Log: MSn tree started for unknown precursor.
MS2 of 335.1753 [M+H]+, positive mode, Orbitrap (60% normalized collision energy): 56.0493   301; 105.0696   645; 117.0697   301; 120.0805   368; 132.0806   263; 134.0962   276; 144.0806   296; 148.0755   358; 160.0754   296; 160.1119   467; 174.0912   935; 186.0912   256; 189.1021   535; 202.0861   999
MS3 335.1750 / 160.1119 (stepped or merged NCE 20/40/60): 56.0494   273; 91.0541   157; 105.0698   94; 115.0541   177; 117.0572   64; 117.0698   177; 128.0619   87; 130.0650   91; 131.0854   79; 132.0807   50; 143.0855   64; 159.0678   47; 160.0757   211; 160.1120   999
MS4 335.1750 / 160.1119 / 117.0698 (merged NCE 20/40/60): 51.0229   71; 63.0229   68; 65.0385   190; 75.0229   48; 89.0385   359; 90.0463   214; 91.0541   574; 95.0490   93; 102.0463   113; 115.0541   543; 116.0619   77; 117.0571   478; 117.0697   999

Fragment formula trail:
C21H23N2O2+, minus C10H9NO2 gives C11H14N+, minus C2H5N gives C9H9+
Which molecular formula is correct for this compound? C21H22N2O2
Proposed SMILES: Cc1ccc(N2C(=O)CC(N3CCc4ccccc4C3)C2=O)cc1C
